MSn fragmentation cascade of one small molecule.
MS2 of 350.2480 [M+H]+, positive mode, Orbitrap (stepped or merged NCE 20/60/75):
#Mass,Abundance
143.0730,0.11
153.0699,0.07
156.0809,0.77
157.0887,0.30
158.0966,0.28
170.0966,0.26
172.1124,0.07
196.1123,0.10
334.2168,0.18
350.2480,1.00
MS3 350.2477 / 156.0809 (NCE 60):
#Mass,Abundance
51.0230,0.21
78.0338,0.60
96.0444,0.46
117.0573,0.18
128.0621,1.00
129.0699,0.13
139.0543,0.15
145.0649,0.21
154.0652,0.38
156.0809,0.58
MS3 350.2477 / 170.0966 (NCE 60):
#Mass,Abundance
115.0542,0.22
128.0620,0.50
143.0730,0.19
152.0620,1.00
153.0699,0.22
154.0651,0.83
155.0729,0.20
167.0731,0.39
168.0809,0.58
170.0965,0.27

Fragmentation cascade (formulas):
C24H32NO+, minus C13H22O gives C11H10N+
C24H32NO+, minus C12H20O gives C12H12N+
FORMULA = C24H31NO
CLASS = Androstane steroids
SMILES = OC1CCC2(C)C(=CCC3C2CCC2(C)C(c4cccnc4)=CCC32)C1
NAME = Abiraterone
